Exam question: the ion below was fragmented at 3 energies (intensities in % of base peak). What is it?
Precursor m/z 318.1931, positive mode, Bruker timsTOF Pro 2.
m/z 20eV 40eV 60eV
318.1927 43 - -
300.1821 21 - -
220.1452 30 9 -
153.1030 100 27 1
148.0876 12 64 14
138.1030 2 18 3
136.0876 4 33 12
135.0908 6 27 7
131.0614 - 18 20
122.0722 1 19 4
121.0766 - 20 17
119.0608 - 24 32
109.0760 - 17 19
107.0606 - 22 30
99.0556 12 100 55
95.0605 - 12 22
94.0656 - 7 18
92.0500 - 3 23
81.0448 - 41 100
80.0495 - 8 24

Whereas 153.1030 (C8H13N2O+) is the most intense fragment under gentle conditions, 81.0448 (C4H5N2+) prevails under harsh ones.
- Identify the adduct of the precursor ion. [M+H]+
- Fragment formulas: 300.1821 C16H22N5O+; 220.1452 C12H18N3O+; 153.1030 C8H13N2O+; 148.0876 C8H10N3+; 138.1030 C7H12N3+; 136.0876 C7H10N3+; 135.0908 C8H11N2+; 131.0614 C8H7N2+
- Which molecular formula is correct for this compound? C16H23N5O2
- Report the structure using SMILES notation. CCc1nnc(CNC2CCOC2c2ccnn2CC2CC2)o1
